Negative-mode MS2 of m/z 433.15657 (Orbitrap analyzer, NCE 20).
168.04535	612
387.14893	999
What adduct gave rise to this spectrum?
[M+HCOO]-
Empirical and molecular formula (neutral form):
C24H21FN2O2
Peak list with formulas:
168.04535 C11H6NO-
Propose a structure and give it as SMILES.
O=C(COc1ccc(F)cc1)NCC(c1ccccc1)c1c[nH]c2ccccc12
